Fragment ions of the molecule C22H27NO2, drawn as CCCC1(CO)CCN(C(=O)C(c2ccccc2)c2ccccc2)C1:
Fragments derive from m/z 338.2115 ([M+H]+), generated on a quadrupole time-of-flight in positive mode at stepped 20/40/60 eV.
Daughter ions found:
mz	height
91.0546	107
126.1282	125
144.1387	329
152.0627	316
165.0706	294
167.0861	923
232.1698	147
338.2123	999
CCS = 183.0
